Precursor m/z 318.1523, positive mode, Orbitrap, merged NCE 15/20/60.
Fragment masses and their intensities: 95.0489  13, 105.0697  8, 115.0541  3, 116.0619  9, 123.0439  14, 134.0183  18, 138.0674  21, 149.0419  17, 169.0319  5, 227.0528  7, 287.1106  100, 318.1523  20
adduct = [M+H]+
neutral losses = CH5N (methylamine) to 287.1106
formula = C18H23NO2S
smiles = CNC(C)Cc1ccccc1Sc1ccc(OC)c(OC)c1
